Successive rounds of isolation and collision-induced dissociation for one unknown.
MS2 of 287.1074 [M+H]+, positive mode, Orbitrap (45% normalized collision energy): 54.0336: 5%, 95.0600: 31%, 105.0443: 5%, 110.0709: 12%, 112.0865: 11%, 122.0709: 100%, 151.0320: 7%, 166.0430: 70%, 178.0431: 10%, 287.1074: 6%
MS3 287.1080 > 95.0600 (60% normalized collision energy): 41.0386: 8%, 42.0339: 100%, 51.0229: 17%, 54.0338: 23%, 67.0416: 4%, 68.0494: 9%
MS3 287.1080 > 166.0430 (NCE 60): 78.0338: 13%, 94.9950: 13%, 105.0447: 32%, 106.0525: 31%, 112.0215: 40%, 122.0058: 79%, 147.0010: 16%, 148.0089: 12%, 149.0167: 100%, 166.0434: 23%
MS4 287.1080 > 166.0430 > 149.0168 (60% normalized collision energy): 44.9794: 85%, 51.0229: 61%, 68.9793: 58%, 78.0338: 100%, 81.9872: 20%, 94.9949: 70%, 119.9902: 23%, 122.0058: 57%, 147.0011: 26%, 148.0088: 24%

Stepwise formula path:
C13H15N6S+ -(C8H8N4S)-> C5H7N2+
C13H15N6S+ -(C6H7N3)-> C7H8N3S+ -(H3N)-> C7H5N2S+
Formula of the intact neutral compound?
C13H14N6S
Write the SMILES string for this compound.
Cc1csc2ncnc(N3Cc4c(N)nn(C)c4C3)c12
